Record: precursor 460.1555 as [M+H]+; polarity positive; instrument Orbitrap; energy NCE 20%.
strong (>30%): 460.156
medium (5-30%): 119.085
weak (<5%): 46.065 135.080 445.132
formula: C27H22FNO5
precursor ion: C27H23FNO5+
fragments: 445.132 C26H20FNO5+
groups: methoxy, benzene ring, pyridine, aryl fluoride
smiles: COc1ccc2c(Cc3ccccc3F)c3n(c(=O)c2c1OC)CCc1cc2c(cc1-3)OCO2
name: KRN5
